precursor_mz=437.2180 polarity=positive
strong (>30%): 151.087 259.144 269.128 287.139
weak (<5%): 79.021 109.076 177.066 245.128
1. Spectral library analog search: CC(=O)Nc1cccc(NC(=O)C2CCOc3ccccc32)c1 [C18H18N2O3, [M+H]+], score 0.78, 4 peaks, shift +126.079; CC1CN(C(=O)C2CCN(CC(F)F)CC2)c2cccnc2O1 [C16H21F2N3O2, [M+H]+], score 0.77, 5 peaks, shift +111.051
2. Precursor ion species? [M+H]+
3. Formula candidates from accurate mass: C16H29F5N4O4 (-0.4 ppm), C24H28N4O4 (-0.8 ppm), C14H32ClF3N8S (-0.9 ppm), C23H32O8 (+2.3 ppm), C24H31ClF2N2O (+3.3 ppm); 69 CHNOPSFCl formulas within 5 ppm
4. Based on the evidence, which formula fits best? C24H28N4O4
5. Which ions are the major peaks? 287.139 C16H19N2O3+, 269.128 C16H17N2O2+, 259.144 C15H19N2O2+, 151.087 C8H11N2O+
6. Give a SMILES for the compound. c1(NC(=O)C2CCC(C(=O)Nc3cccc(NC(C)=O)c3)CC2)cccc(NC(C)=O)c1
7. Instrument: Orbitrap ID-X
8. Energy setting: NCE 20
